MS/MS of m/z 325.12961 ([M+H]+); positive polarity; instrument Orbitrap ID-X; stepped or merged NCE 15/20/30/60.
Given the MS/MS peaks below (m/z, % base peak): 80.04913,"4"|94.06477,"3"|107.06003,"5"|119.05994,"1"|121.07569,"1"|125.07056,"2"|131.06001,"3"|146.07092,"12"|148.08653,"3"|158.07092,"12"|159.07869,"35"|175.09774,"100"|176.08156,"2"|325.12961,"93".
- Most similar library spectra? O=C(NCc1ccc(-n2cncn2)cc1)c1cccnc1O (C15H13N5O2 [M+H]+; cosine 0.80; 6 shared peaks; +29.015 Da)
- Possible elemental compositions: C17H16N4O3 (+0.3 ppm), C10H16N10OS (-1.8 ppm), C10H22ClN6O2P (-2.2 ppm), C13H20F3N2O2P (+2.7 ppm), C11H17N8O2P (+3.5 ppm); 25 CHNOPSFCl formulas within 5 ppm
- Determine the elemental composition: C17H16N4O3
- Fragment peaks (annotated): 175.09774 C9H11N4+, 159.07869 C9H9N3+, 158.07092 C9H8N3+, 146.07092 C8H8N3+, 107.06003 C6H7N2+
- What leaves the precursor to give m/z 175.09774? C8H6O3
- Putative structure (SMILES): N(Cc1ccc(-n2ccnc2)nc1)C(=O)c1cc(OC)ccc1O
